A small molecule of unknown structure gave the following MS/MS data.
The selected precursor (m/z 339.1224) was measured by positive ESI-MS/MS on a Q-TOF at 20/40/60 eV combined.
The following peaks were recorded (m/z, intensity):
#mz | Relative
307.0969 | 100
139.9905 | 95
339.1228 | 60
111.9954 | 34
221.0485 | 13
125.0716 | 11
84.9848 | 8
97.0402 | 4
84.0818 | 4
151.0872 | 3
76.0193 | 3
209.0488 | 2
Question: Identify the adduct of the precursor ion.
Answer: [M+H]+
Question: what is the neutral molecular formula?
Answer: C15H19ClN4O3
Question: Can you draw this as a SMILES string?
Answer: COCCN1C(=O)NC2CN(C(=O)c3ccncc3Cl)CCC21
